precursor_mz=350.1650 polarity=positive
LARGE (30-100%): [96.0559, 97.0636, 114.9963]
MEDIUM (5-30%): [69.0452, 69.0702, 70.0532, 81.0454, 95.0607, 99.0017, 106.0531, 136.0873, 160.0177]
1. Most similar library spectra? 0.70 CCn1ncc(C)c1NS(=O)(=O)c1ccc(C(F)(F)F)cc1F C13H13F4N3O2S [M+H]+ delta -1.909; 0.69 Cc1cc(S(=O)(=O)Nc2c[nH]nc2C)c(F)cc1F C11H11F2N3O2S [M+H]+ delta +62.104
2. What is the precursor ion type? [M+H]+
3. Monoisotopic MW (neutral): 349.1572
4. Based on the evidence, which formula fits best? C16H23N5O2S
5. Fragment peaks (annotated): 136.0873 C7H10N3+, 114.9963 C3H3N2OS+, 99.0017 C3H3N2S+, 96.0559 C4H6N3+, 81.0454 C4H5N2+
6. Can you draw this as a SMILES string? c1(NS(=O)(=O)c2ccnn2C2CCC2)cnn(C2CCCC2)c1C
7. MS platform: Bruker timsTOF Pro 2
8. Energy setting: 60 eV
9. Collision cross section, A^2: 183.5
